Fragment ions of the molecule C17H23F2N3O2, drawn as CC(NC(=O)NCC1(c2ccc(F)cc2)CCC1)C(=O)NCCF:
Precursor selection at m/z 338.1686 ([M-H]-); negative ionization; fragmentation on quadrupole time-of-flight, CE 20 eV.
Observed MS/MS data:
133.079	100
318.163	29
275.120	24
113.072	9
275.130	4
CCS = 180.9
